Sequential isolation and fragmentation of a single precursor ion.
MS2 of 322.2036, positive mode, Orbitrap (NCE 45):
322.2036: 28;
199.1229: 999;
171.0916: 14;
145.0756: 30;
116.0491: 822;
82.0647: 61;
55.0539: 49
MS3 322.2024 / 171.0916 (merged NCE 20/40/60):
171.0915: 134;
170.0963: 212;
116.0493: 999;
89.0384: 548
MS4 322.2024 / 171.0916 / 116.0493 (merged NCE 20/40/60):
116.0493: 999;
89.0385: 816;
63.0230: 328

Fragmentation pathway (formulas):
C19H24N5+, minus C8H13N3 gives C11H11N2+, minus C3H5N gives C8H6N+
Which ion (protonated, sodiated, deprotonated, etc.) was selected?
[M+H]+
Formula:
C19H23N5
Assigned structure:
Cc1cnc(N(C)C2CCCN(Cc3cccc(C#N)c3)C2)nc1
